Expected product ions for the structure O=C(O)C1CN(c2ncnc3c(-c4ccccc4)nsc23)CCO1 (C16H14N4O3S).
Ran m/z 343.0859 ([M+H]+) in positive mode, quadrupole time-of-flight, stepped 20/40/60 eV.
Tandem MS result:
{"mz": [138.012, 214.044, 228.060, 241.055, 242.062, 255.071, 315.092, 343.087],
 "i": [0.03, 0.04, 0.04, 0.10, 0.06, 0.03, 0.08, 1.00],
 "ann": ["C5H4N3S+", "C11H8N3S+", "", "C12H9N4S+", "", "C13H11N4S+", "C15H15N4O2S+", "C16H15N4O3S+"]}
Collision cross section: 176.8
